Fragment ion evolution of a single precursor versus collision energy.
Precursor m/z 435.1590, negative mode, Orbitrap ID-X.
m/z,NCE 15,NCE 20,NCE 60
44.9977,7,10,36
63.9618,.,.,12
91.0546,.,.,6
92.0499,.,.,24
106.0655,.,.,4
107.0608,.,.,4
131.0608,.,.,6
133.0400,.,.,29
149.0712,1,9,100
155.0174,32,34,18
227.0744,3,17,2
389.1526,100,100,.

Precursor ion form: [M+HCOO]-. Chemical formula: C21H19FN6O. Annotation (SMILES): O=C(CCNc1c(-c2ccc(F)cc2)nc2cnccn12)NCc1ccccn1. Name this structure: 3-{[2-(4-FLUOROPHENYL)IMIDAZO[1,2-A]PYRAZIN-3-YL]AMINO}-N-[(PYRIDIN-2-YL)METHYL]PROPANAMIDE.
